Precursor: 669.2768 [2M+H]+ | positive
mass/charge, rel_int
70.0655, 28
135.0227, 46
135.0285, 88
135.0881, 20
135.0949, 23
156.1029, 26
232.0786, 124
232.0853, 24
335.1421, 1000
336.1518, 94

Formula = C17H22N2O3S
Fragments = 335.1421 C17H23N2O3S+
Groups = carboxylic acid, amide, tertiary amine, thioether, benzene ring
Smiles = CCN(CC(=O)O)C1CC(NC(=O)C2CSc3ccccc32)C1
Name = 2-{[3-(2,3-dihydro-1-benzothiophene-3-amido)cyclobutyl](ethyl)amino}acetic acid
Instrument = Bruker timsTOF Pro 2
Collision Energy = stepped 20/40/60 eV
Ccs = 265.3
